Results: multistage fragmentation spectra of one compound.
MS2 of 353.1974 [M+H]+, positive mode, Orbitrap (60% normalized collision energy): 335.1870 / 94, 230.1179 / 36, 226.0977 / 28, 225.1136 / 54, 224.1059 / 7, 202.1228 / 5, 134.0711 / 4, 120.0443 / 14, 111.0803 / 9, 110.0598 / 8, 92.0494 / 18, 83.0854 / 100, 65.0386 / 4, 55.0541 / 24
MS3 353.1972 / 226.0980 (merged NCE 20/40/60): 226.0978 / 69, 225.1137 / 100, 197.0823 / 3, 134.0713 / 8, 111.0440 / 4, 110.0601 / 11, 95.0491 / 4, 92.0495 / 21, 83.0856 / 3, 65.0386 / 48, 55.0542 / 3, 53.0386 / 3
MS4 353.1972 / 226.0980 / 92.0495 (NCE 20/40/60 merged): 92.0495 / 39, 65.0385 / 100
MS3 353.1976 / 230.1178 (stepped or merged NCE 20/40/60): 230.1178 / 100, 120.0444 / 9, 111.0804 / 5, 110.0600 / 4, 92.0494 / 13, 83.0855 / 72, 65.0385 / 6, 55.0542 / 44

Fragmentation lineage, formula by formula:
C20H25N4O2+, minus C7H13NO gives C13H12N3O+, minus C7H6N2O gives C6H6N+
C20H25N4O2+, minus C6H9N3 gives C14H16NO2+
formula	C20H24N4O2
smiles	O=C(Nc1cc2n(n1)CCC2)c1cccc(NC(=O)C2CCCCC2)c1
name	3-cyclohexaneamido-N-{4H,5H,6H-pyrrolo[1,2-b]pyrazol-2-yl}benzamide
